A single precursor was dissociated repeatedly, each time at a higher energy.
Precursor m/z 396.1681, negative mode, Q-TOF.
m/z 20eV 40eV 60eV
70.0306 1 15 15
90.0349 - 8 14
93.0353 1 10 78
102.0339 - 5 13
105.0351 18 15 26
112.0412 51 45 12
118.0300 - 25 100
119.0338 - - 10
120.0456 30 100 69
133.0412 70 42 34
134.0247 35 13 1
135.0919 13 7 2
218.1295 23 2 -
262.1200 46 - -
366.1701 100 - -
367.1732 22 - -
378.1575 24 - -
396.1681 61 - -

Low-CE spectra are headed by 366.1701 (C20H22N4O3-); high-CE spectra are headed by 118.0300 (C7H4NO-).
1. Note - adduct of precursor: [M-H]-
2. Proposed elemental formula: C20H23N5O4
3. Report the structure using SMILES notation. Cn1nccc1C1C(C(=O)NCc2ccccc2[N+](=O)[O-])CCC(=O)N1C1CC1
